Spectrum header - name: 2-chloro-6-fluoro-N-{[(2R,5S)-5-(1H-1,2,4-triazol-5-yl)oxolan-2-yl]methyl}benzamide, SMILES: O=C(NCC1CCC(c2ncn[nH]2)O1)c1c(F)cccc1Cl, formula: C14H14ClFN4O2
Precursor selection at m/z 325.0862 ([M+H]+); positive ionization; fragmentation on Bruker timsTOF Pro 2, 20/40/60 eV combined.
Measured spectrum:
156.987 <100%>, 325.087 <75%>, 152.083 <24%>, 134.072 <24%>, 128.991 <21%>, 307.076 <16%>, 108.057 <6%>, 98.036 <6%>, 108.985 <4%>, 122.072 <4%>, 174.012 <2%>, 124.088 <2%>
CCS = 170.5
